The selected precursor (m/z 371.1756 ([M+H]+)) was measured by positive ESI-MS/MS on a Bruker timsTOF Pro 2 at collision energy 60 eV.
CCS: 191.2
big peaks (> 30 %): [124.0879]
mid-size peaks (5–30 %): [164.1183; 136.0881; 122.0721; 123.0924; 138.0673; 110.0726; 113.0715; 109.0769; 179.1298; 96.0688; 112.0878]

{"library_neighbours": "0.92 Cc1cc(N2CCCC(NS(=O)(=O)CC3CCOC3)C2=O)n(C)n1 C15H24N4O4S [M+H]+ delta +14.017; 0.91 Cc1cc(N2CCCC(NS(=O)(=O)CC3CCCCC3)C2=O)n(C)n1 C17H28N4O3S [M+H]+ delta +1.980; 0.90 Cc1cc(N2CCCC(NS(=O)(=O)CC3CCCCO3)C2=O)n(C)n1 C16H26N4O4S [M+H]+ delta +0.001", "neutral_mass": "370.1675", "formula": "C16H26N4O4S", "fragments": "164.1183 C9H14N3+; 138.0673 C6H8N3O+; 136.0881 C7H10N3+; 124.0879 C6H10N3+; 123.0924 C7H11N2+; 122.0721 C6H8N3+; 113.0715 C5H9N2O+; 110.0726 C5H8N3+", "groups": "lactam; sulfonamide; pyrazole", "smiles": "N1(c2cc(C)nn2C)CCCC(NS(=O)(=O)CC2CCOCC2)C1=O"}
